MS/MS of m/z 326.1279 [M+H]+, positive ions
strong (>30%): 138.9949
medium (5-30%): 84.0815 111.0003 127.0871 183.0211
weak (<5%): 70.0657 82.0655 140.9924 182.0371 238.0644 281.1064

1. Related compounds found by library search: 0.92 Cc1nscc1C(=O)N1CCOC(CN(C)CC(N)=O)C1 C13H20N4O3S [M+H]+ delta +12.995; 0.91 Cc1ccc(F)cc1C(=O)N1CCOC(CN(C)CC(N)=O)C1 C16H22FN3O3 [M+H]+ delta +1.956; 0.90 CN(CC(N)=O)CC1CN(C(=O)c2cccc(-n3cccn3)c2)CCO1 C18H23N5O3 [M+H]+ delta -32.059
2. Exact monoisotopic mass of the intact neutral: 325.1193
3. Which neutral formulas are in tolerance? C8H20ClN9OS (+1.9 ppm), C15H20ClN3O3 (+4.0 ppm), C10H17F6N3O2 (-5.8 ppm), C10H20ClF4N3O2 (+8.0 ppm); 46 CHNOPSFCl formulas within 10 ppm
4. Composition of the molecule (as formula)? C15H20ClN3O3
5. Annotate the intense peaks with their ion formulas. 183.0211 C9H8ClO2+; 138.9949 C7H4ClO+; 127.0871 C6H11N2O+; 111.0003 C6H4Cl+; 84.0815 C5H10N+
6. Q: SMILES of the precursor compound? CN(CC(N)=O)CC1CN(C(=O)c2cccc(Cl)c2)CCO1
7. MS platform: Bruker timsTOF Pro 2
8. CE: 40 eV
